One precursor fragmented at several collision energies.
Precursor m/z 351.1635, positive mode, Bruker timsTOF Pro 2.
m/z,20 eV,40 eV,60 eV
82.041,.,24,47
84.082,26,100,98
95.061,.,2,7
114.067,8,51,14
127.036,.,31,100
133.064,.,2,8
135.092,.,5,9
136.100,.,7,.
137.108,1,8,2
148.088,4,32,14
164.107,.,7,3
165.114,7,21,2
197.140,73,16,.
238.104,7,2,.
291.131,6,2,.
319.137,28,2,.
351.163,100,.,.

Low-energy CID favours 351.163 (C17H21F2N4O2+), whereas high-energy CID favours 127.036 (C7H5F2+).
Note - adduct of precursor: [M+H]+. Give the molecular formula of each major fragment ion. 319.137 C16H17F2N4O+, 197.140 C9H17N4O+, 127.036 C7H5F2+, 114.067 C4H8N3O+, 84.082 C5H10N+. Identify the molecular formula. C17H20F2N4O2. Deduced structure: COCc1n[nH]c(C2CCCCN2C(=O)Cc2cccc(F)c2F)n1. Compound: 2-(2,3-difluorophenyl)-1-{2-[3-(methoxymethyl)-1H-1,2,4-triazol-5-yl]piperidin-1-yl}ethan-1-one.
